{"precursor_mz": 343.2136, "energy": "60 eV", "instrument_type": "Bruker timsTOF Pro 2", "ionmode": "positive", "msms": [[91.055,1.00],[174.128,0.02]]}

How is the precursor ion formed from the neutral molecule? [M+H]+
Candidate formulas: C19H26N4O2 (+2.2 ppm), C19H34OS2 (+3.6 ppm), C14H24F2N8 (-8.4 ppm), C17H25F3N4 (+9.3 ppm); 33 CHNOPSFCl formulas within 10 ppm
Which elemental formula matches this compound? C19H26N4O2
Informative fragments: 91.055 = benzyl/tropylium
Equivalents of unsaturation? 9
Functional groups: tertiary amine; benzene ring; piperidine; pyrimidine
Tentative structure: CN(CC1CCCCN1Cc1ccccc1)c1cc(=O)n(C)c(=O)[nH]1
